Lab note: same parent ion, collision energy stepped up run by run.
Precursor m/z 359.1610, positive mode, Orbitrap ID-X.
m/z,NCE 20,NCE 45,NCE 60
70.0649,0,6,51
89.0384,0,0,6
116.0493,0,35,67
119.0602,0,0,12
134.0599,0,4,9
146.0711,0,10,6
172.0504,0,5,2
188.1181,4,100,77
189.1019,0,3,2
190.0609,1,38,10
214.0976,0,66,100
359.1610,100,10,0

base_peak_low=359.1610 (C20H19N6O+); base_peak_high=214.0976 (C12H12N3O+)
ADDUCT: [M+H]+
FRAGMENTS: 214.0976 C12H12N3O+, 188.1181 C11H14N3+
FORMULA: C20H18N6O
SMILES: Cc1ncn(-c2ccc(NC(=O)c3cc(-c4ccccn4)n[nH]3)cc2)c1C
